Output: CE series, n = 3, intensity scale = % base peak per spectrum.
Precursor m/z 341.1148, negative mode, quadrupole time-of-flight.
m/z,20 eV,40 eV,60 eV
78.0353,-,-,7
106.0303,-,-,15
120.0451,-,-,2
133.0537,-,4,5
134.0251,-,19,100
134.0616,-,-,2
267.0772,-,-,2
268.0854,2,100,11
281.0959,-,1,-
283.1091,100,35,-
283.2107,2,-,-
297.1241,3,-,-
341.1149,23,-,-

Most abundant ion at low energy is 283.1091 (C16H15N2O3-); at high energy it is 134.0251 (C7H4NO2-).
What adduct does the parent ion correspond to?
[M-H]-
What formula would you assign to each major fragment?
283.1091 C16H15N2O3-; 268.0854 C15H12N2O3-; 134.0251 C7H4NO2-; 106.0303 C6H4NO-
What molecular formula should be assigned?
C18H18N2O5
Structure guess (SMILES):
CN(C(=O)c1cc(C2CC2)[nH]c(=O)c1)c1ccc(OCC(=O)O)cc1
